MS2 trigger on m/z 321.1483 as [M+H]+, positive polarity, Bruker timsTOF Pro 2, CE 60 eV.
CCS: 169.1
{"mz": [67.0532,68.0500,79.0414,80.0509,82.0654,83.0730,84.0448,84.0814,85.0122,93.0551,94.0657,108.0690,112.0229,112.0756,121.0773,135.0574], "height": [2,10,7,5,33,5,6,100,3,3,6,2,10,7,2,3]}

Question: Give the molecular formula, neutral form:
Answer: C13H24N2O5S
Question: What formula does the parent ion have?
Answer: C13H25N2O5S+
Question: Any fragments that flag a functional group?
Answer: 84.0814 = tetrahydropyridinium (piperidine type)
Question: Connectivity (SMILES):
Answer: OC(=O)CCNC(=O)C1CCN(S(=O)(=O)CCCC)CC1
